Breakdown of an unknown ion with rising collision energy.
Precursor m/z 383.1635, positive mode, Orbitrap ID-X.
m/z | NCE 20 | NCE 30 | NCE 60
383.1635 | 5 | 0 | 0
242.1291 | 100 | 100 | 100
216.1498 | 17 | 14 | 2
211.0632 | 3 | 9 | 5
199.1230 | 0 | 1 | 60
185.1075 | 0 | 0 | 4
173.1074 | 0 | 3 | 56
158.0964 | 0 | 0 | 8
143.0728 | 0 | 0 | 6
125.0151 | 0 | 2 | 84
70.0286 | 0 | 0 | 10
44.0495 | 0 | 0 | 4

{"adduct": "[M+H]+", "formula": "C21H23ClN4O", "smiles": "C(Cn1nc(C)c(-c2ccccc2)c1C)NC(=O)NCc1ccc(Cl)cc1"}
